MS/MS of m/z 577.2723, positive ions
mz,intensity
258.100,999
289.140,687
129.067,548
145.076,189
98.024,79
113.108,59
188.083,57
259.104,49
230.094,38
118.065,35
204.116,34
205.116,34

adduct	[2M+H]+
formula	C13H16N6O2
precursor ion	C26H33N12O4+
rdbe	9
smiles	CNC(=O)NC(=O)CCn1nnc(-c2ccccc2C)n1
instrument	Bruker timsTOF Pro 2
collision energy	stepped 20/40/60 eV
ccs	223.3
